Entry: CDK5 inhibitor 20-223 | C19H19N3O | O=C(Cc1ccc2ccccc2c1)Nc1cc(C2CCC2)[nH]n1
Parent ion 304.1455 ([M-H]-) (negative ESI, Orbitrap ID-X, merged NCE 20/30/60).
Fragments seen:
strong (>30%): 134.036 141.071 162.067 304.144
medium (5-30%): 108.056 167.050
weak (<5%): 136.088
